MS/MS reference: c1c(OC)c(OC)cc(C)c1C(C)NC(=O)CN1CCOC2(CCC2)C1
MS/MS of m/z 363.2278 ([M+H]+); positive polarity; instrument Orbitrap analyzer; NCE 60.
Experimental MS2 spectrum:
189.071 [10%] / 179.107 [88%] / 164.083 [100%] / 149.096 [6%] / 149.060 [16%] / 148.088 [14%] / 147.080 [14%] / 140.107 [6%] / 135.080 [6%] / 134.072 [7%] / 133.065 [4%] / 132.057 [4%] / 121.065 [6%] / 119.085 [15%] / 117.070 [12%] / 115.054 [4%] / 105.070 [3%] / 93.070 [2%] / 91.054 [15%]
